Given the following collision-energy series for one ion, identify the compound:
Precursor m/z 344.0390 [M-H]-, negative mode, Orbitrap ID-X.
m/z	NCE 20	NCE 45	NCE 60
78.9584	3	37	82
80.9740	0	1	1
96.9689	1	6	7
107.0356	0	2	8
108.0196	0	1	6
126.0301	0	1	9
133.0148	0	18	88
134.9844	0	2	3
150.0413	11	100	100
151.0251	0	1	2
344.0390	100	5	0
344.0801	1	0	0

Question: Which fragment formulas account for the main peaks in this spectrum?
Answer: 78.9584 O3P-
Question: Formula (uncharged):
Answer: C10H12N5O7P
Question: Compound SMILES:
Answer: NC1=NC(=O)C2N=CN(C3OC4COP(=O)(O)OC4C3O)C2=N1
